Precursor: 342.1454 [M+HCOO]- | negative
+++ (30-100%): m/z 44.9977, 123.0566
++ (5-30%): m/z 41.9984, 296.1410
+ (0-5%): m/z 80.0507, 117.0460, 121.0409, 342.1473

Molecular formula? C17H19N3O2. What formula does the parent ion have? C18H20N3O4-. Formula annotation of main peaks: 296.1410 C17H18N3O2-; 123.0566 C6H7N2O-; 41.9984 CNO-. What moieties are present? amide, benzene ring. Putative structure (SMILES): O=C(N)c1cc(C(=O)NCC2CC2c2ccccc2)n(C)c1. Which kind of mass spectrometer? Orbitrap ID-X, MSn scans merged into one pseudo-MS2. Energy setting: NCE 15/20/40/60 merged.
